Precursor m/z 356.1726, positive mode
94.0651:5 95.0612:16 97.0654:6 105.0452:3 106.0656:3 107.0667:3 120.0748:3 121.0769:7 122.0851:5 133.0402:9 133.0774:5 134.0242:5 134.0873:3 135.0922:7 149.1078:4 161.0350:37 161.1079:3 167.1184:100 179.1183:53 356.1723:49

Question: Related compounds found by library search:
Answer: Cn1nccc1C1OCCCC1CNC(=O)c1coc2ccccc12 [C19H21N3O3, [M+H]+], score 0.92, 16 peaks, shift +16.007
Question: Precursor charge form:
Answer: [M+H]+
Question: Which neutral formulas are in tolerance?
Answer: C13H24F3N5OS (-0.1 ppm), C18H21N5O3 (+2.5 ppm), C14H29NO7S (-3.2 ppm); 45 CHNOPSFCl formulas within 10 ppm
Question: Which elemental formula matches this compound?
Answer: C18H21N5O3
Question: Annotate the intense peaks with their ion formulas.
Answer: 179.1183 C10H15N2O+, 167.1184 C9H15N2O+, 161.0350 C8H5N2O2+, 133.0402 C7H5N2O+, 95.0612 C5H7N2+
Question: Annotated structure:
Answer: Cc1noc2ncc(C(=O)NCC3CCCOC3c3ccnn3C)cc12
Question: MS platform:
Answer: Bruker timsTOF Pro 2
Question: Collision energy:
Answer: stepped 20/40/60 eV
Question: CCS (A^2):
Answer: 190.4
